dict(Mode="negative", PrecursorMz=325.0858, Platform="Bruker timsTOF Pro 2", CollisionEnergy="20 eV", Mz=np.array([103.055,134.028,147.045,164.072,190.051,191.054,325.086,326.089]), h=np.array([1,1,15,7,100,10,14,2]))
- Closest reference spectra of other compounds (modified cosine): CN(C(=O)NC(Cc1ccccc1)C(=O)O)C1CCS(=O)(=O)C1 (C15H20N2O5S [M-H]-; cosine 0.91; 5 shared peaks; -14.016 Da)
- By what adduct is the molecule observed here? [M-H]-
- Monoisotopic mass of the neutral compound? 326.0936
- Candidate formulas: C17H23ClS2 (+0.3 ppm), C14H18N2O5S (-1.7 ppm), C8H17F3N2O8 (-1.9 ppm), C14H21ClF2O2S (+3.7 ppm); 73 CHNOPSFCl formulas within 10 ppm
- Top-ranked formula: C14H18N2O5S
- Formula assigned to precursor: C14H17N2O5S-
- Give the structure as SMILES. O=C(O)C(Cc1ccccc1)NC(=O)N1CCS(=O)(=O)CC1
